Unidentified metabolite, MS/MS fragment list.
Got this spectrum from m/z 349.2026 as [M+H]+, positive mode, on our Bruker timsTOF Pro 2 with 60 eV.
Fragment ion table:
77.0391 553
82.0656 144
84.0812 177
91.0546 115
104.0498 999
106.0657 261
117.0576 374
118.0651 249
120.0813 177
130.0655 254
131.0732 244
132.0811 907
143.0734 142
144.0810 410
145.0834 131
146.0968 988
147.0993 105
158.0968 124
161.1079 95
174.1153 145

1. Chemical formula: C21H24N4O
2. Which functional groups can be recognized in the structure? tertiary amine, aniline nitrogen, benzene ring, pyrimidine
3. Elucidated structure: Cn1c(CN2CCCN(c3ccccc3)CC2)nc2ccccc2c1=O
